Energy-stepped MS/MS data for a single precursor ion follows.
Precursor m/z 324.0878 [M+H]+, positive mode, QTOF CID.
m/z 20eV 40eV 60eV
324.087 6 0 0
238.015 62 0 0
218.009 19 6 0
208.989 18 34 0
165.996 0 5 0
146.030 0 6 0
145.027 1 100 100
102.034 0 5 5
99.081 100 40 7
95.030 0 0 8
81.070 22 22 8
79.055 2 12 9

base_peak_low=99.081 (C6H11O+); base_peak_high=145.027 (C7H4F3+)
Elemental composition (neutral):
C13H16F3NO3S
Structure, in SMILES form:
O=S(=O)(NCC1CCOCC1)c1ccccc1C(F)(F)F
Which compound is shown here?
N-[(oxan-4-yl)methyl]-2-(trifluoromethyl)benzene-1-sulfonamide
